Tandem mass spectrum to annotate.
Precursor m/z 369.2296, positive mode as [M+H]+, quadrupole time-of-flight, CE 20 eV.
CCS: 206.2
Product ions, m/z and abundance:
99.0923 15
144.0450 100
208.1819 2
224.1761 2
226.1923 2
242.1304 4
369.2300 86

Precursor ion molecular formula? C21H29N4O2+. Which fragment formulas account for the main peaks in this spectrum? 242.1304 C14H16N3O+, 144.0450 C9H6NO+, 99.0923 C5H11N2+. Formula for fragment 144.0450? C9H6NO+. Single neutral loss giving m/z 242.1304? C7H13NO. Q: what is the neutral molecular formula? C21H28N4O2. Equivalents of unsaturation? 10. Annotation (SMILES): N1(CC(=O)NC2CCCCC2)CCN(C(=O)c2ccc3cc[nH]c3c2)CC1.
